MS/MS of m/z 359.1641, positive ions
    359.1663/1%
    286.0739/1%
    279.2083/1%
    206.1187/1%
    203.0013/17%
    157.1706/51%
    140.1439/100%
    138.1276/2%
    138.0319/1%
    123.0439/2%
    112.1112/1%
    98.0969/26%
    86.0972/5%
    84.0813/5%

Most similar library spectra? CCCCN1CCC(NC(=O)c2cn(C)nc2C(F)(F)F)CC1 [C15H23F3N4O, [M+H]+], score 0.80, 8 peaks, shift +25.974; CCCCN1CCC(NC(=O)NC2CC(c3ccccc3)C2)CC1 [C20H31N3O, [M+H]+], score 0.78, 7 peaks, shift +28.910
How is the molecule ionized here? [M+H]+
Formulas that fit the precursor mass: C15H24FN4O3P (-0.5 ppm), C16H26N2O5S (+1.6 ppm), C17H27FN2OS2 (+5.4 ppm); 75 CHNOPSFCl formulas within 10 ppm
Best-fit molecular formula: C16H26N2O5S
Molecular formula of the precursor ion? C16H27N2O5S+
Indicative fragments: 84.0813 = tetrahydropyridinium (piperidine type)
Suggested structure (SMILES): CCCCN1CCC(NS(=O)(=O)c2c(C)oc(C)c2C(=O)O)CC1
Which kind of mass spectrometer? Bruker timsTOF Pro 2
CE: 40 eV
CCS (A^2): 182.6
